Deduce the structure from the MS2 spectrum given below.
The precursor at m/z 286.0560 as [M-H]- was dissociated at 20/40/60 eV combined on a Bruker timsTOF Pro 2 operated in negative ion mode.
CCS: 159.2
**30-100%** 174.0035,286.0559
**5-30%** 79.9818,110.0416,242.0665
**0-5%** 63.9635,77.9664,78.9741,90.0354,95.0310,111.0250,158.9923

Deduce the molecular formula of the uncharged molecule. C12H14FNO4S
Candidate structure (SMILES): O=C(O)C1CCC(NS(=O)(=O)c2ccc(F)cc2)C1
